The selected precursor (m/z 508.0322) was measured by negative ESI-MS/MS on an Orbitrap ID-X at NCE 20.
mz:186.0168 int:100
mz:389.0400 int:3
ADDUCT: [M+Cl]-
CANDIDATE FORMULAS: C14H15F4N5O7S (-0.1 ppm), C14H21ClF4NO8P (-0.3 ppm), C20H13F6N3O2S (-1.0 ppm), C20H19ClF3N3OS2 (+3.8 ppm), C10H17ClF5N9OS2 (+4.6 ppm); 209 CHNOPSFCl formulas within 5 ppm
FORMULA: C20H13F6N3O2S
PRECURSOR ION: C20H13ClF6N3O2S-
NAME: Monepantel
SMILES: C(Oc1cc(C#N)ccc1C(F)(F)F)C(C)(C#N)NC(=O)c1ccc(SC(F)(F)F)cc1
